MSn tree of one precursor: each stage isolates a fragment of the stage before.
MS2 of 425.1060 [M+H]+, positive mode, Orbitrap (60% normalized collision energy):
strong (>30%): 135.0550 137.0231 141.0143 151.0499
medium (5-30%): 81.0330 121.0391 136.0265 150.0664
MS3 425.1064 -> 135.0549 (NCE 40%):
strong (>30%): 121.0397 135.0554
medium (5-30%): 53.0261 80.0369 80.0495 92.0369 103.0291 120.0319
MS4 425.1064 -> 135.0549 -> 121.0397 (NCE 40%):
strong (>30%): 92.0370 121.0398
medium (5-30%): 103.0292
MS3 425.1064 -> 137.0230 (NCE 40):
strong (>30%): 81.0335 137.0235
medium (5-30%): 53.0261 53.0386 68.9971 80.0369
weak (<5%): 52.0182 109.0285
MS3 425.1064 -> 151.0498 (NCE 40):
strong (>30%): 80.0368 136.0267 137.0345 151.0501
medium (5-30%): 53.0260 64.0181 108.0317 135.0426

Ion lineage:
C21H15F2N4O4+ -(C14H8F2N2O3)-> C7H7N2O+ -(CH2)-> C6H5N2O+
{"formula": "C21H14F2N4O4", "smiles": "COc1ccc(-c2noc(-c3ccc(NC(=O)c4cc(F)cc(F)c4)cc3O)n2)cn1"}
